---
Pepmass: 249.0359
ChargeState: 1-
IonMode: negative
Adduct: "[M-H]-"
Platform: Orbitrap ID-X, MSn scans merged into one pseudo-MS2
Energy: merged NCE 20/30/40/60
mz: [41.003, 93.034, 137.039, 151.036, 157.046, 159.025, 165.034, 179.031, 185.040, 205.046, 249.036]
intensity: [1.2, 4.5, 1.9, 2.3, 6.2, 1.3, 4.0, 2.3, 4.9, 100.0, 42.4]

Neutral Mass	250.0442
Precursor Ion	C13H7F2O3-
Formula	C13H8F2O3
Rdbe	9
Name	diflunisal
Smiles	O=C(O)c1cc(-c2ccc(F)cc2F)ccc1O
